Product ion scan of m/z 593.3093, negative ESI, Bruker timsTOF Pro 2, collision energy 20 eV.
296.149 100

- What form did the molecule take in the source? [2M-H]-
- What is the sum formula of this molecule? C15H23NO5
- Label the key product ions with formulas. 296.149 C15H22NO5-
- What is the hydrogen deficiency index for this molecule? 5
